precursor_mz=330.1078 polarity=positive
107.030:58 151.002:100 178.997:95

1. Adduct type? [M+H]+
2. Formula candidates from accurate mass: C11H24ClN3O2S2 (+2.1 ppm), C17H16FN3OS (+2.2 ppm), C9H17F6N3OS (+2.6 ppm), C12H22F2NO3PS (-6.3 ppm); 59 CHNOPSFCl formulas within 10 ppm
3. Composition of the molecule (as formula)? C17H16FN3OS
4. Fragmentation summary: 178.997 C9H4FOS+; 151.002 C8H4FS+
5. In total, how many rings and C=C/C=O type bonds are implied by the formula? 11
6. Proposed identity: 1-(4-fluoro-1-benzothiophene-2-carbonyl)-3-(1H-pyrazol-1-yl)piperidine
7. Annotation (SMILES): O=C(c1cc2c(F)cccc2s1)N1CCCC(n2cccn2)C1
8. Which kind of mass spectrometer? Bruker timsTOF Pro 2
9. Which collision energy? 60 eV
10. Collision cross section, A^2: 174.8
